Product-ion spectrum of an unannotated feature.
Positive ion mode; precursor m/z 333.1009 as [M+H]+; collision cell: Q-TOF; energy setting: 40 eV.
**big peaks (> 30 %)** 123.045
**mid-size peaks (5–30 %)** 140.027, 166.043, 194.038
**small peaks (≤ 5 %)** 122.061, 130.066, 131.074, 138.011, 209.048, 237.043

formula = C17H17ClN2O3
smiles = Cc1cc(C)c(C(=O)NC2CCN(c3ccccc3Cl)C2=O)o1
